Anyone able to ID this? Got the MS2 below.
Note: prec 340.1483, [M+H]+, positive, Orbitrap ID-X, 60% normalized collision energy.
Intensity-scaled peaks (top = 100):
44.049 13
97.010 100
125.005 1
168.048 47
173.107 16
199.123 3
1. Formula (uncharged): C19H21N3OS
2. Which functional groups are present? amide, benzene ring, thiophene, pyrazole
3. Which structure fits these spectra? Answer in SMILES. c1ccc(CC(=O)NCCn2nc(C)c(-c3ccccc3)c2C)s1
